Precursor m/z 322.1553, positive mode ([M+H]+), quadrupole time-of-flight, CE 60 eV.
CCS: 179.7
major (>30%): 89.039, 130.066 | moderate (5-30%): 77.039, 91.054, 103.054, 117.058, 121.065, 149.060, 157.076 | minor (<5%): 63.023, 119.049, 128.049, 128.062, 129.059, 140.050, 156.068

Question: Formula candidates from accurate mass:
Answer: C19H19N3O2 (+0.9 ppm), C12H19N9S (-1.2 ppm), C11H24ClN7S (-6.9 ppm); 35 CHNOPSFCl formulas within 10 ppm
Question: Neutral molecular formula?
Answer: C19H19N3O2
Question: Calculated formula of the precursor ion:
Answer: C19H20N3O2+
Question: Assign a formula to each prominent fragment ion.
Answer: 130.066 C9H8N+; 117.058 C8H7N+; 103.054 C8H7+; 91.054 C7H7+; 89.039 C7H5+
Question: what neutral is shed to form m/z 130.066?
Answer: C10H12N2O2
Question: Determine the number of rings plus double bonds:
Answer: 12
Question: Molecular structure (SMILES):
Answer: COCc1cccc(C(=O)NCc2ccccc2-n2cccn2)c1
